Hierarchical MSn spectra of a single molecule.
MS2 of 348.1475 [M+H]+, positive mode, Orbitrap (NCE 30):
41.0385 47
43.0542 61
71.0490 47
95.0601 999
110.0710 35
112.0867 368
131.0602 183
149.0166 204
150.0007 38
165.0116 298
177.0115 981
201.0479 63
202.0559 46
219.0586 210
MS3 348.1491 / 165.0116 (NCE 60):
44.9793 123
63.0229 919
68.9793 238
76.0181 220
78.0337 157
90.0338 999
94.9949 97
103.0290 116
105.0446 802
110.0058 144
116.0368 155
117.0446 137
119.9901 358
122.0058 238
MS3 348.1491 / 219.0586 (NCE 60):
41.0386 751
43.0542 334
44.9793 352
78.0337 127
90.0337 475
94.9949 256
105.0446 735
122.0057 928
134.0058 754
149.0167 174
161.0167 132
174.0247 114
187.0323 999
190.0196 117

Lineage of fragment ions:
C16H22N5O2S+, minus C9H17N3O gives C7H5N2OS+
C16H22N5O2S+, minus C5H11N3O gives C11H11N2OS+
{"formula": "C16H21N5O2S", "smiles": "CCCCNc1cc(C#N)ccc1S(=O)(=O)NCCc1cn[nH]c1"}
